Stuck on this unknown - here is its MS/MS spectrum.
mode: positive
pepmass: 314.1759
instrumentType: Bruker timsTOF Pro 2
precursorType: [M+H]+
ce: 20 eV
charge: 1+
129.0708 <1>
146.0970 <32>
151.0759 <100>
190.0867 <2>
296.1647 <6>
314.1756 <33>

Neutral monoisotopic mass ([M+H]+): 314.1759 - 1.0073 = 313.1686 Da
For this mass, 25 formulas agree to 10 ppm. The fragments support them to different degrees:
C12H23N7OS +0.5 ppm, 100%
C19H23NO3 +2.7 ppm, 100%
C13H24N5O2P +5.9 ppm, 100%
Tied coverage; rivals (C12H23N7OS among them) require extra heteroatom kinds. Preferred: C19H23NO3, +2.7 ppm, RDBE 9.
Interpretation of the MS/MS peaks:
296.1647 C19H22NO2+, loss of water (H2O)
151.0759 C9H11O2+, loss of C10H13NO
146.0970 C10H12N+, loss of C9H12O3
Cleavage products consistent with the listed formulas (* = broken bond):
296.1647 *CC1c2ccccc2CCN1C(=O)c1cc(C(C)C)oc1C
151.0759 *C(=O)c1cc(C(C)C)oc1C
146.0970 *CC1c2ccccc2CCN1*
Result: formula C19H23NO3, SMILES Cc1oc(C(C)C)cc1C(=O)N1CCc2ccccc2C1CO
